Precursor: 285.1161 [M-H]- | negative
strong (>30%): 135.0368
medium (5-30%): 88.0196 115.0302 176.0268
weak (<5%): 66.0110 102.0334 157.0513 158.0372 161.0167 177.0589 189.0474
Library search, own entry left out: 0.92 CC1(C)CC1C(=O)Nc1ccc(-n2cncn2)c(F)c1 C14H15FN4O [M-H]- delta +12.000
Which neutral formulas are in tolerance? C15H15FN4O (+1.4 ppm), C7H19FN6O3S (+3.6 ppm), C10H15F5N4 (+5.9 ppm); 30 CHNOPSFCl formulas within 10 ppm
From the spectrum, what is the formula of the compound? C15H15FN4O
IHD? 10
Structural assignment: C1C=CCC(C(=O)Nc2ccc(-n3cncn3)c(F)c2)C1
Instrument: Bruker timsTOF Pro 2
CE: 60 eV
CCS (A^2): 168.9
